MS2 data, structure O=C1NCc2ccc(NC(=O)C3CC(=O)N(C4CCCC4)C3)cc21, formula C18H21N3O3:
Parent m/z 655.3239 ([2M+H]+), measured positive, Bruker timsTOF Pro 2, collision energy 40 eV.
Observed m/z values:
98.097 (23, C6H12N+), 149.071 (9, C8H9N2O+), 231.078 (5, C12H11N2O3+), 260.104 (28, C13H14N3O3+), 328.166 (100, C18H22N3O3+)
Collision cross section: 253.0
